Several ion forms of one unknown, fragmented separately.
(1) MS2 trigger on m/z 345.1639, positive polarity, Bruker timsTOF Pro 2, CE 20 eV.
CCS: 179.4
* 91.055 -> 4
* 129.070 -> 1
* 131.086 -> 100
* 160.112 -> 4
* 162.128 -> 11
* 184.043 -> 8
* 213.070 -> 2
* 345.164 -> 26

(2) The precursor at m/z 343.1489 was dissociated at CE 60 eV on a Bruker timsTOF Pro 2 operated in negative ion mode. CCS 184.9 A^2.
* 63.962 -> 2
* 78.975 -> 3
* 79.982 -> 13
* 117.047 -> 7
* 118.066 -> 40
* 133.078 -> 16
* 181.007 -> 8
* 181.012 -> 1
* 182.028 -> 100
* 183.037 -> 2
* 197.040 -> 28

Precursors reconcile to 344.1566 from 345.1639 as [M+H]+; 344.1562 from 343.1489 as [M-H]-.
{"formula": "C19H24N2O2S", "fragments": "from the [M+H]+ precursor, 184.043 C8H10NO2S+; 162.128 C11H16N+; 160.112 C11H14N+; 131.086 C10H11+; 91.055 C7H7+", "smiles": "CC(c1cccc(S(N)(=O)=O)c1)N(C)Cc1ccccc1C1CC1"}
